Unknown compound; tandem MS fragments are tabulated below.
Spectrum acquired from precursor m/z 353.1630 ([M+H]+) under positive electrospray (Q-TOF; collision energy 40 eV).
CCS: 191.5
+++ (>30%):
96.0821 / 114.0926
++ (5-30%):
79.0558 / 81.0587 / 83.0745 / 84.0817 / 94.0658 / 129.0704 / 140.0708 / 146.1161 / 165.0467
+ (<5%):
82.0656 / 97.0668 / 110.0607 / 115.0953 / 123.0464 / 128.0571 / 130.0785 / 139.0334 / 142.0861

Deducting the [M+H]+ adduct from the precursor gives 353.1630 - 1.0073 = 352.1557 Da.
Taking C18H25ClN2O3 from the 59 candidates at 10 ppm (+1.0 ppm error, RDBE 7).
Reading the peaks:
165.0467 C10H10Cl+, loss of C8H16N2O3
114.0926 C6H12NO+, loss of C12H14ClNO2
96.0821 C6H10N+, loss of C12H16ClNO3
94.0658 C6H8N+, loss of C12H18ClNO3
84.0817 C5H10N+, loss of C13H16ClNO3; tetrahydropyridinium (piperidine type)
Final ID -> COC1(CO)CCCN(C(=O)NC2CC(c3cccc(Cl)c3)C2)C1 | C18H25ClN2O3
